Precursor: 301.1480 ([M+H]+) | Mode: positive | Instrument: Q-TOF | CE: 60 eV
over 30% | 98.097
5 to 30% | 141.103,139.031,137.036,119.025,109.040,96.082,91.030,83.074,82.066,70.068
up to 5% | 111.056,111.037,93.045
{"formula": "C13H18F2N4O2", "smiles": "CN1CCC(NC(=O)Nc2ccc(OC(F)F)nc2)CC1"}
